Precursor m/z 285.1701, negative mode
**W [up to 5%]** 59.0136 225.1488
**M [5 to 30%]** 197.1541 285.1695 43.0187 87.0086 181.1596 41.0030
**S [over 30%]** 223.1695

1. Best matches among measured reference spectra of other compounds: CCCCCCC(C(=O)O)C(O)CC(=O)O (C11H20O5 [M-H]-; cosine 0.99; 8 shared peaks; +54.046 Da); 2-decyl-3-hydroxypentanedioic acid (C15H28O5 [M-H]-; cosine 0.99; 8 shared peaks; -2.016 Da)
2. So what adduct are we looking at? [M-H]-
3. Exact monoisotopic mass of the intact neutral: 286.1780
4. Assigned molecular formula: C15H26O5
5. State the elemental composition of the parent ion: C15H25O5-
6. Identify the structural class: Fatty acids and conjugates
7. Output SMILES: CCCCCC=CCCCC(C(=O)O)C(O)CC(=O)O
8. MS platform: Orbitrap ID-X, MSn scans merged into one pseudo-MS2
9. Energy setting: stepped or merged NCE 20/30/40/60
